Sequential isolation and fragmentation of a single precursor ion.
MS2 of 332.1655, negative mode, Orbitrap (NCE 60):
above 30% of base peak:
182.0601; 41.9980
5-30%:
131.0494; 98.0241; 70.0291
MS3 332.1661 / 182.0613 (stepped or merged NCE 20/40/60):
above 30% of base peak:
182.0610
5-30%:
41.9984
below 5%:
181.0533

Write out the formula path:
C22H22NO2-, minus C10H14O gives C12H8NO-
- Fragmented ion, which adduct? [M-H]-
- Neutral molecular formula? C22H23NO2
- Give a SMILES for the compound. CC(O)(CCc1ccccc1)CNC(=O)c1cccc2ccccc12
